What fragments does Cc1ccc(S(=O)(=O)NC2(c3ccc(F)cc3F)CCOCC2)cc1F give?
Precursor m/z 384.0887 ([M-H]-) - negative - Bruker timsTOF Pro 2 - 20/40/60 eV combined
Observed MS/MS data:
ABUNDANT [over 30%]: [240.0504, 384.0885]
LESS ABUNDANT [5 to 30%]: [93.0140, 113.0203, 123.0612, 270.0605]
LOW ABUNDANCE [up to 5%]: [176.0880]
